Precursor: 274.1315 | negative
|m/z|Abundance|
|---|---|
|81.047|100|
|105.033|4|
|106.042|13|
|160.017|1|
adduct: [M-H]-
neutral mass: 275.1382
candidate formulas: C8H20F3N5S (-1.4 ppm), C13H17N5O2 (+2.0 ppm), C10H21ClF3N3 (+4.2 ppm), C8H17F4N5O (+6.7 ppm); 11 CHNOPSFCl formulas within 10 ppm
formula: C13H17N5O2
fragments: 106.042 C5H4N3-; 81.047 C4H5N2-
groups: amide; imidazole
smiles: Cc1nc(C(=O)NC2CCOC2c2nccn2C)c[nH]1
name: 2-methyl-N-[(2S,3S)-2-(1-methyl-1H-imidazol-2-yl)oxolan-3-yl]-1H-imidazole-4-carboxamide
instrument: Bruker timsTOF Pro 2
collision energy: 60 eV
ccs: 169.2
